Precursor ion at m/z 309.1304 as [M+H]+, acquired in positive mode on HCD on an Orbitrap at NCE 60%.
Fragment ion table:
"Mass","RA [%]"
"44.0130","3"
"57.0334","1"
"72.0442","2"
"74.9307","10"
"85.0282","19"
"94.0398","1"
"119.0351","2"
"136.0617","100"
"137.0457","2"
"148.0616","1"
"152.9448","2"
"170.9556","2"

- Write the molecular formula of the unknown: C12H16N6O4
- Library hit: N-ETHYL-5'-CARBOXAMIDO ADENOSINE
- Canonical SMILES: CCNC(=O)C1OC(n2cnc3c(N)ncnc32)C(O)C1O
